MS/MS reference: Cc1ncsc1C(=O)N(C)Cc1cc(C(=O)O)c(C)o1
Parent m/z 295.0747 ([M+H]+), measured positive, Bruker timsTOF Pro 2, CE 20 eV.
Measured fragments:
     mass         I       Ion
=============================
  121.029       2.9   C7H5O2+
  126.001      20.8  C5H4NOS+
  139.040     100.0   C7H7O3+
  157.044      16.8 C6H9N2OS+
  169.044       5.8 C7H9N2OS+
  249.069       3.1 C12H13N2O2S+
  277.064      17.7 C13H13N2O3S+
  295.075      21.4 C13H15N2O4S+
